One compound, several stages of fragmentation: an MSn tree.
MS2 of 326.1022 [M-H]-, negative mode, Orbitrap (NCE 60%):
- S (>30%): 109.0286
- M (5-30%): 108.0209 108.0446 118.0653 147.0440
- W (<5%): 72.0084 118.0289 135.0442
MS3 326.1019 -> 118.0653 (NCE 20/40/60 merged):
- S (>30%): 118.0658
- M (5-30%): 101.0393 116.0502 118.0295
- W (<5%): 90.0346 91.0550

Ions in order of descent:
C18H16NO5- -(C10H8O5)-> C8H8N-
FORMULA	C18H17NO5
SMILES	O=C(O)C(Cc1ccccc1)NC(=O)C1COc2ccccc2O1
